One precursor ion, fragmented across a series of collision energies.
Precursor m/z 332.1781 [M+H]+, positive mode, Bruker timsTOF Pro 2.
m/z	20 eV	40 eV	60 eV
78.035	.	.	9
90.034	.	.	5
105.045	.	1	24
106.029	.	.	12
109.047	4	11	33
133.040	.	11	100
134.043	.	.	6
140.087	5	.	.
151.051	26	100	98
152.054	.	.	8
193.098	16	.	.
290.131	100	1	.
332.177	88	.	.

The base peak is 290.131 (C15H17FN3O2+) when the collision energy is low and 133.040 (C7H5N2O+) when it is high.
Q: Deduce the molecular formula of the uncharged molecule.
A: C18H22FN3O2
Q: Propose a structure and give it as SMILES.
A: CCCOc1ccc(CNC(=O)N(C)Cc2ccc(F)cc2)cn1
